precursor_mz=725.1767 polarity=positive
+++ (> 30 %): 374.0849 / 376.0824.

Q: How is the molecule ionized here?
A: [2M+Na]+
Q: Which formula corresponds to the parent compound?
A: C17H16ClF2N3O
Q: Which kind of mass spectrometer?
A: Bruker timsTOF Pro 2
Q: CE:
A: 20 eV
Q: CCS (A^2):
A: 252.7
